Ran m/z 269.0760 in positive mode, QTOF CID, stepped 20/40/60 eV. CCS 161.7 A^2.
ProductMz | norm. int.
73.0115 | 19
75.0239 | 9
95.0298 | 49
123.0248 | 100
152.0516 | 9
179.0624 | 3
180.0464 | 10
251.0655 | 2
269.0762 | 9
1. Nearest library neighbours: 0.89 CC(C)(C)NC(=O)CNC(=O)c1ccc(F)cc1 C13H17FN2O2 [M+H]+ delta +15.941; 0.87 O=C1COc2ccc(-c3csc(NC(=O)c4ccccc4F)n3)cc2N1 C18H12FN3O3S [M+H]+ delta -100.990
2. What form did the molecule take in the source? [M+H]+
3. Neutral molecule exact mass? 268.0682
4. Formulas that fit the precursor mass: C14H17ClOS (-0.5 ppm), C12H13FN2O2S (+2.0 ppm), C12H16N2OS2 (-6.3 ppm); 31 CHNOPSFCl formulas within 10 ppm
5. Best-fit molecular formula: C12H13FN2O2S
6. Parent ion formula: C12H14FN2O2S+
7. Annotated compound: 2-[(4-fluorophenyl)formamido]-N-(thietan-3-yl)acetamide
8. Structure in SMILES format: c1cc(C(=O)NCC(=O)NC2CSC2)ccc1F
